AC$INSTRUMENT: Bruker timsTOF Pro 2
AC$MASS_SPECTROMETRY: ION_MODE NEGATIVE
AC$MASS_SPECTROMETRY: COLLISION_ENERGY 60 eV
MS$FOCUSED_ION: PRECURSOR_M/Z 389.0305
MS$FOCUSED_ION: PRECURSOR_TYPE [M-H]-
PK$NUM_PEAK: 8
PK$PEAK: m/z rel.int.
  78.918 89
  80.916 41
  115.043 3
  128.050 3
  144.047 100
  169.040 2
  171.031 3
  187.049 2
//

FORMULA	C18H16BrFN2O2
SMILES	COc1cccc2[nH]cc(CC(=O)NCc3cc(Br)ccc3F)c12
